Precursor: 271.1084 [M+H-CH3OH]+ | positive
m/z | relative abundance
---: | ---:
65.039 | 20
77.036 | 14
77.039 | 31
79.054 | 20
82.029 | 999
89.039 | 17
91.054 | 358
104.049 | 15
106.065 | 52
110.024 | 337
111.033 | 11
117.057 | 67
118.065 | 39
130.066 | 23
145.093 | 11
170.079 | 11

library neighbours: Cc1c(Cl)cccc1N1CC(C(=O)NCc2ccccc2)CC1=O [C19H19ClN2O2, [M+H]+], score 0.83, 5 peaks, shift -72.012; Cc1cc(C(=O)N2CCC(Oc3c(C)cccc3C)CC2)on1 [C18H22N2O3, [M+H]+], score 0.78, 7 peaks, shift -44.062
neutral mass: 302.1267
formula: C16H18N2O4
fragments: 118.065 C8H8N+; 110.024 C5H4NO2+; 106.065 C7H8N+; 91.054 C7H7+; 82.029 C4H4NO+
groups: ester, amide, methoxy, benzene ring
smiles: O=C(c1cc(C)no1)N(CCC(=O)OC)c1ccccc1C
instrument: Bruker timsTOF Pro 2
collision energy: 60 eV
ccs: 157.2
